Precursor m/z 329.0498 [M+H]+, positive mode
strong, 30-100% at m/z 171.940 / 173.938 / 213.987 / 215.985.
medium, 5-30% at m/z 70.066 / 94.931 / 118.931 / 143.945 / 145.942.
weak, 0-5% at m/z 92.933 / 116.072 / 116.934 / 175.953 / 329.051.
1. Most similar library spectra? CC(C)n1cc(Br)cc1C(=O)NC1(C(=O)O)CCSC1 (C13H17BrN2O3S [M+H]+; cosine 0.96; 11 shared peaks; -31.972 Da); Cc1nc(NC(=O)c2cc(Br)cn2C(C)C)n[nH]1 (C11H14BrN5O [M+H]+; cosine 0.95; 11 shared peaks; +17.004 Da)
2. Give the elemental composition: C13H17BrN2O3
3. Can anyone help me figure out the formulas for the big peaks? 213.987 C8H9BrNO+, 171.940 C5H3BrNO+, 143.945 C4H3BrN+
4. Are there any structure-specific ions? 70.066 = pyrrolinium (proline/pyrrolidine immonium)
5. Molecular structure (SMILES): CC(C)n1cc(Br)cc1C(=O)N1CCCC1C(=O)O
6. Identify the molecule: 1-[4-bromo-1-(propan-2-yl)-1H-pyrrole-2-carbonyl]pyrrolidine-2-carboxylic acid
7. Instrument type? Bruker timsTOF Pro 2
8. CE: stepped 20/40/60 eV
9. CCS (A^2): 167.4
